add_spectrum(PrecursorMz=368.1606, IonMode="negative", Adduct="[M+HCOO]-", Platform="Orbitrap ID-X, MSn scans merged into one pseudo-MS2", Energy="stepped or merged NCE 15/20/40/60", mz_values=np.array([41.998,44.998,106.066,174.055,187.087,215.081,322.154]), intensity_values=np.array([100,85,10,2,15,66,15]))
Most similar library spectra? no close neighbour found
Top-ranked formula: C19H21N3O2
What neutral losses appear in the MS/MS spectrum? CH2O2 (formic acid from the adduct) to 322.154
Assigned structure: Cc1ccccc1NC(=O)NCC(O)c1ccc2c(ccn2C)c1
